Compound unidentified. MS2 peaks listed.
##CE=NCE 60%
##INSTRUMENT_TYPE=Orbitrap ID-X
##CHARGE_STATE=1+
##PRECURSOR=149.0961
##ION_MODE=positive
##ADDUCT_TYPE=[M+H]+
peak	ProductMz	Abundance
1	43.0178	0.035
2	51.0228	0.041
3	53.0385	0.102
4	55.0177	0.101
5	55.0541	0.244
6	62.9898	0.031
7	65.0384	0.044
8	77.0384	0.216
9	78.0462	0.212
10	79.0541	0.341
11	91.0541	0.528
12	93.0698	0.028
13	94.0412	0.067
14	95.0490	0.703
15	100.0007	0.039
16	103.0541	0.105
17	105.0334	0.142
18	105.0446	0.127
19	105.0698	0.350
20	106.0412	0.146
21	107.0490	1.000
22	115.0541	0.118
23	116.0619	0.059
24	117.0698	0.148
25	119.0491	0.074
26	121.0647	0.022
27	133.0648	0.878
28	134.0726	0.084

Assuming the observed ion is [M+H]+, M is 149.0961 - 1.0073 = 148.0888 Da.
C10H12O (+0.1 ppm, RDBE 5) is the single formula within the 5 ppm limit.
Top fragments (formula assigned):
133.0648 C9H9O+, loss of CH4
117.0698 C9H9+, loss of CH4O
107.0490 C7H7O+, loss of propene (C3H6)
106.0412 C7H6O+, loss of C3H7
105.0698 C8H9+, loss of C2H4O
91.0541 C7H7+, loss of C3H6O
79.0541 C6H7+, loss of C4H6O
78.0462 C6H6+, loss of C4H7O
77.0384 C6H5+, loss of C4H8O
Known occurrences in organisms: Etlingera elatior, Alpinia zerumbet
So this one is Nezukone, C10H12O, with SMILES CC(C)c1cccc(=O)cc1.
